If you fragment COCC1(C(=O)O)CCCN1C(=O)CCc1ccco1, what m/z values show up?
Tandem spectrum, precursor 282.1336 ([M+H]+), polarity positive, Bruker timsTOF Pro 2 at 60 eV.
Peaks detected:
big peaks (> 30 %) | 81.033 [C5H5O+] 82.065 [C5H8N+] 114.092 [C6H12NO+]
mid-size peaks (5–30 %) | 67.041 [C4H5N+] 80.049 [C5H6N+] 82.029 [C4H4NO+] 85.064 [C5H9O+] 86.060 [C4H8NO+] 100.076 [C5H10NO+] 110.060 [C6H8NO+] 128.071 [C6H10NO2+]
small peaks (≤ 5 %) | 68.049 [C4H6N+]
CCS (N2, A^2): 156.1
